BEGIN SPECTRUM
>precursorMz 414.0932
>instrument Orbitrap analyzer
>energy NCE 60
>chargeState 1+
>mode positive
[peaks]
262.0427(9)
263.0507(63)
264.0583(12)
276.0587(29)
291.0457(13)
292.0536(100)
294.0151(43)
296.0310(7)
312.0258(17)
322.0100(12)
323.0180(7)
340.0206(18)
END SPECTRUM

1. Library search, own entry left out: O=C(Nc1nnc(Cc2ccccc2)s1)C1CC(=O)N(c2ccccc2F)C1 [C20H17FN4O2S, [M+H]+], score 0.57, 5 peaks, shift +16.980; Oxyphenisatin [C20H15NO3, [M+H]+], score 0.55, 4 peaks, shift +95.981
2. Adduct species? [M+H]+
3. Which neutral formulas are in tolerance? C20H19N3O3S2 (-2.1 ppm), C14H24ClF4NO2S2 (-3.4 ppm), C16H21ClN5O2PS (+4.1 ppm); 111 CHNOPSFCl formulas within 5 ppm
4. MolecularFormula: C20H19N3O3S2
5. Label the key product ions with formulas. 294.0151 C15H8N3S2+; 292.0536 C16H10N3OS+; 276.0587 C16H10N3S+
6. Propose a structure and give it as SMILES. CC(C)(C)S(=O)(=O)c1cc2c(Nc3ccc4scnc4c3)ccnc2cc1O
